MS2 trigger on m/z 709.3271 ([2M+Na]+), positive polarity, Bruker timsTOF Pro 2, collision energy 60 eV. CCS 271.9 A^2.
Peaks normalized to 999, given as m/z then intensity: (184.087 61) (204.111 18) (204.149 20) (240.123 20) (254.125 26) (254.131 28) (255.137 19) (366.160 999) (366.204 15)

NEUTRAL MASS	343.1696
FORMULA	C19H22FN3O2
FRAGMENTS	184.087 C11H10N3+
NAME	2-(2-fluorophenoxy)-1-[4-(pyrimidin-4-yl)piperidin-1-yl]butan-1-one
SMILES	CCC(Oc1ccccc1F)C(=O)N1CCC(c2ccncn2)CC1
